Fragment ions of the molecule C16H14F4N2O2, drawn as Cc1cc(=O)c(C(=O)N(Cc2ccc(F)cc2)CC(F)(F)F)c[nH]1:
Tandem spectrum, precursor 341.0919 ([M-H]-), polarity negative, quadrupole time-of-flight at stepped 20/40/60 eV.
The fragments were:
strong (>30%): 192.034 [C9H5FN2O2-]
medium (5-30%): 341.092 [C16H13F4N2O2-] 301.079 [C16H11F2N2O2-] 281.073 [C16H10FN2O2-] 253.078 [C15H10FN2O-] 164.039 144.032 [C8H4N2O-] 116.038 [C7H4N2-]
Ion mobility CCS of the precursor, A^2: 182.5
